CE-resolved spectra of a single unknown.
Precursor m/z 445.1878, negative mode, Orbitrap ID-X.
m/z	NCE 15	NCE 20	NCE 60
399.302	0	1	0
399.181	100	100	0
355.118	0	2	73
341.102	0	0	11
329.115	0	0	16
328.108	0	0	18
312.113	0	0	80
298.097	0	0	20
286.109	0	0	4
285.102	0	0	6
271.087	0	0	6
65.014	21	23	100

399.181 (C24H23N4O2-) rules the low-energy spectrum, and 65.014 (C3HN2-) rules the high-energy one.
ADDUCT: [M+HCOO]-
FRAGMENTS: 399.181 C24H23N4O2-, 355.118 C21H15N4O2-, 328.108 C20H14N3O2-, 312.113 C20H14N3O-, 65.014 C3HN2-
FORMULA: C24H24N4O2
SMILES: Cc1[nH]nc2c1C(c1cc(CO)cc(-c3ccccc3)c1)(C(C)C)C(C#N)=C(N)O2
NAME: SHIN1
